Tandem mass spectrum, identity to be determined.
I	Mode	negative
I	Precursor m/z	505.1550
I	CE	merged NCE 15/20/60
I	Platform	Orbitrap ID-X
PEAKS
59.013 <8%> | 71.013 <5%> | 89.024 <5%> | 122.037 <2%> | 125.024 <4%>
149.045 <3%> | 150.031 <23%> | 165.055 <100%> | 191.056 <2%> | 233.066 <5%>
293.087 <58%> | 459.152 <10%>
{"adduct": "[M+HCOO]-", "formula": "C20H28O12", "name": "Apiopaeonoside", "smiles": "COc1ccc(C(C)=O)c(OC2OC(COC3OCC(O)(CO)C3O)C(O)C(O)C2O)c1"}
